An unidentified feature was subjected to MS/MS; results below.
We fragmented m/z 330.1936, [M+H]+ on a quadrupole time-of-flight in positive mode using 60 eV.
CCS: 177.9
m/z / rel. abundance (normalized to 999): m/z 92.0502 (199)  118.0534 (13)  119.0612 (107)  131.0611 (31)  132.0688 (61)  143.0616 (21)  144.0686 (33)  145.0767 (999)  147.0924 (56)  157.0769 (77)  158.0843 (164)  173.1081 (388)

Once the [M+H]+ adduct is accounted for, M = 330.1936 - 1.0073 = 329.1863 Da.
formula_candidates=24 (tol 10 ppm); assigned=C17H23N5O2; error=+3.5 ppm; rdbe=9
Fragment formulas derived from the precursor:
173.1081 C11H13N2+, loss of C6H11N3O2
158.0843 C10H10N2+, loss of C7H14N3O2
157.0769 C10H9N2+, loss of C7H15N3O2
145.0767 C9H9N2+, loss of C8H15N3O2
119.0612 C7H7N2+, loss of C10H17N3O2
Structural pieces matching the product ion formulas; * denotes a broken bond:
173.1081 *C(C)c1nc2ccccc2n1CC
145.0767 *c1nc2ccccc2n1CC
119.0612 *c1nc2ccccc2n1*
Thus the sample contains 2-[(cyclopropylcarbamoyl)amino]-N-[1-(1-ethyl-1H-1,3-benzodiazol-2-yl)ethyl]acetamide (C17H23N5O2), drawn as CCn1c(C(C)NC(=O)CNC(=O)NC2CC2)nc2ccccc21.
